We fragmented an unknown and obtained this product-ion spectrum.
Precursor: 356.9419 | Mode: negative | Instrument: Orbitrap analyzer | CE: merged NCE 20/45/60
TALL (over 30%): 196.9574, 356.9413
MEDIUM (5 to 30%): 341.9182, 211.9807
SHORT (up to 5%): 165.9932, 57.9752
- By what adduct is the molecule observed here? [M-H]-
- So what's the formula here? C14H9Cl3N2OS
- Assign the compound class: Organooxygen compounds / Ethers
- Groups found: thioether; benzene ring; imidazole; aryl chloride
- Suggested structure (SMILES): CSc1nc2cc(Oc3cccc(Cl)c3Cl)c(Cl)cc2[nH]1
- What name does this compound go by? Triclabendazole
